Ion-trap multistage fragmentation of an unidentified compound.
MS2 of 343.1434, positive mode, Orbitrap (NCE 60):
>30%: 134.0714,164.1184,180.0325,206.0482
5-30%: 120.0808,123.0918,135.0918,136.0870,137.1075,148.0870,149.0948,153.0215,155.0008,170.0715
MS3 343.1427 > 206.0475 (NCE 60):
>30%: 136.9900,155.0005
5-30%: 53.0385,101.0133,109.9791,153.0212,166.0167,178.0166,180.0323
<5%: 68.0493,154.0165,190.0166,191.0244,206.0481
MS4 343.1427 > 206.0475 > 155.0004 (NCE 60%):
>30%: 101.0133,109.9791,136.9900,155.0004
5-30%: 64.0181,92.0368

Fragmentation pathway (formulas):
C17H20ClN6+ -(C7H11N3)-> C10H9ClN3+
adduct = [M+H]+
formula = C17H19ClN6
smiles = Cc1ncnc(N2CCN(c3ncc(C#N)cc3Cl)CC2)c1CC
